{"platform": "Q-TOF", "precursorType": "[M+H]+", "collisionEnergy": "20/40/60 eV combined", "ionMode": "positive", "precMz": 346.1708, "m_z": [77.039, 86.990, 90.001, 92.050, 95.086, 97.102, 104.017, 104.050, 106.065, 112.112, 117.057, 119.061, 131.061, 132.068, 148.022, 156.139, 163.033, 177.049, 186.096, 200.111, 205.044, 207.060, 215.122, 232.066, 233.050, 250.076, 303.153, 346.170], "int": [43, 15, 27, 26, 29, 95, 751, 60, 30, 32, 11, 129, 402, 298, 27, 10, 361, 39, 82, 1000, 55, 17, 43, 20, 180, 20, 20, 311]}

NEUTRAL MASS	345.1623
CANDIDATE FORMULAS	C17H23N5OS (+3.5 ppm), C15H25FN3O3P (+5.1 ppm), C12H23F4N5S (+7.2 ppm); 46 CHNOPSFCl formulas within 10 ppm
FORMULA	C17H23N5OS
FRAGMENTS	233.050 C10H9N4OS+, 200.111 C10H18NOS+, 186.096 C9H16NOS+, 104.017 C3H6NOS+, 97.102 C7H13+
GROUPS	amide, thioether, benzene ring
SMILES	CC1CCC(NC(=O)CSCc2nnnn2-c2ccccc2)CC1
